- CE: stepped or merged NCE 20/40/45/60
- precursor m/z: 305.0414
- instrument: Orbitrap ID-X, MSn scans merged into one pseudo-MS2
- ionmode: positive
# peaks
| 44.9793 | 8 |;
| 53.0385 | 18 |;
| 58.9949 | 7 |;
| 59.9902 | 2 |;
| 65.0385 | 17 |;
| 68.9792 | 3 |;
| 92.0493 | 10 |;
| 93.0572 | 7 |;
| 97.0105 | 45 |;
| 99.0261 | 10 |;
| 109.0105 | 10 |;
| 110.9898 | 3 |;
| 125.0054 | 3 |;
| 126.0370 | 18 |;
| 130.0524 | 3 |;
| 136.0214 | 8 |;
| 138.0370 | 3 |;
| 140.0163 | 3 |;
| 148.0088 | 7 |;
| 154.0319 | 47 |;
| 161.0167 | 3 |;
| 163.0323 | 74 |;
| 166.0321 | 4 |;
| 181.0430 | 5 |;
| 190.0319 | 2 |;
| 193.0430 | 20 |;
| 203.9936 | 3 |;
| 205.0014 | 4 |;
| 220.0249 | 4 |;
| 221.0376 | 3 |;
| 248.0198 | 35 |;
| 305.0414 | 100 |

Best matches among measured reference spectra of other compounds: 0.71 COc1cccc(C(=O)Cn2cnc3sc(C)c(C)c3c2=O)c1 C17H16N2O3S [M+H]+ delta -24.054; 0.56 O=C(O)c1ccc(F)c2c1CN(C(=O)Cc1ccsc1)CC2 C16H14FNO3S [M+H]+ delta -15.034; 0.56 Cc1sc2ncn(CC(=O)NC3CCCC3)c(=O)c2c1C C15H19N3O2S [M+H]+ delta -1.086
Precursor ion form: [M+H]+
Formula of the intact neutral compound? C14H12N2O2S2
Annotation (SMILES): Cc1sc2ncn(CC(=O)c3cccs3)c(=O)c2c1C
Chemical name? 5,6-dimethyl-3-[2-oxo-2-(2-thienyl)ethyl]thieno[2,3-d]pyrimidin-4(3H)-one
